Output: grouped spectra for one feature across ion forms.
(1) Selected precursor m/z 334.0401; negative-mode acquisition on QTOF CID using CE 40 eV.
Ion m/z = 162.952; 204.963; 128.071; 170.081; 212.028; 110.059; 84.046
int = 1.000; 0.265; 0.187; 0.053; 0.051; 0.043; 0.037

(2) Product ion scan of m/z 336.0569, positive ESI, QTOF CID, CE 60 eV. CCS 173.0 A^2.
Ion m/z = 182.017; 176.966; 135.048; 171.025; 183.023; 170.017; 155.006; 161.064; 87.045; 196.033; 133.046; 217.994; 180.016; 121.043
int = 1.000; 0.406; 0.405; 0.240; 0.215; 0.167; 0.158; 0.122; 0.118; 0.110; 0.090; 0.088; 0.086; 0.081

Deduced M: 335.0474 from 334.0401 as [M-H]-, 335.0496 from 336.0569 as [M+H]+.
Write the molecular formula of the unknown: C14H16Cl2FNO3
Annotate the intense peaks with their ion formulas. from the [M-H]- precursor, 212.028 C10H8ClFNO-, 204.963 C8H4Cl2FO-, 170.081 C8H12NO3-, 162.952 C6H2Cl2F-, 128.071 C6H10NO2-
Connectivity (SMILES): C1COC(c2cc(F)c(Cl)cc2Cl)CN1CCCC(=O)O
